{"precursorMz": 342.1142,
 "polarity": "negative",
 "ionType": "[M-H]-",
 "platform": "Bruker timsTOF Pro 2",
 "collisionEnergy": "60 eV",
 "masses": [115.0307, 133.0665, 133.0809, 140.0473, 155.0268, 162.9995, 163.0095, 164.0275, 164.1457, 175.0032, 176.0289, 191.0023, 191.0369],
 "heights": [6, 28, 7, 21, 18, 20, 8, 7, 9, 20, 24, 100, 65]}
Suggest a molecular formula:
C17H18ClN5O
Ion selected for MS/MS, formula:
C17H17ClN5O-
Calculate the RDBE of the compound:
11
Structure, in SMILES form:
CCc1c(NC(=O)c2cc(C)nn2C)cnn1-c1cccc(Cl)c1
